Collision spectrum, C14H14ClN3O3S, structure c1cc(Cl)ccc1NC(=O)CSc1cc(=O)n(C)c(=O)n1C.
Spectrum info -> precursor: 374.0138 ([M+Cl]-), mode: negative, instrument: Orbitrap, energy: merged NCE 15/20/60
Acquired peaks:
56.9799:4
114.0012:11
139.0505:17
150.0107:5
155.0454:9
171.0226:100
185.0383:8
264.0537:15
338.0369:99
